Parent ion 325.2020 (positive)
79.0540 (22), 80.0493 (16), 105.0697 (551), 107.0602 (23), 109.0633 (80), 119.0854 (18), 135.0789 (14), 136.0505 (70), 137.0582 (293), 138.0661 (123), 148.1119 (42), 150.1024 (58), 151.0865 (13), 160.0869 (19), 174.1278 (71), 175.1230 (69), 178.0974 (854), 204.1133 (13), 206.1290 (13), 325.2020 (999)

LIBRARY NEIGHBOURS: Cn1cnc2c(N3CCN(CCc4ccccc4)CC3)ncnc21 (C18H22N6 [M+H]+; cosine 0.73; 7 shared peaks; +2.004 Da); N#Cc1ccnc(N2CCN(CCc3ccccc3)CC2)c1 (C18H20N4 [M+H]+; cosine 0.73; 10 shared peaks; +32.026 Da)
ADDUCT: [M+H]+
NEUTRAL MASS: 324.1950
CANDIDATE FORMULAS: C15H29FO6 (-0.3 ppm), C19H32S2 (+0.6 ppm), C19H24N4O (-0.9 ppm), C18H28O5 (+3.2 ppm); 12 CHNOPSFCl formulas within 5 ppm
FORMULA: C19H24N4O
SMILES: O=c1c(N2CCN(CCc3ccccc3)CC2)nccn1C1CC1
NAME: 1-cyclopropyl-3-[4-(2-phenylethyl)piperazin-1-yl]-1,2-dihydropyrazin-2-one
INSTRUMENT: Orbitrap ID-X
COLLISION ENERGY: NCE 20/30/60 merged
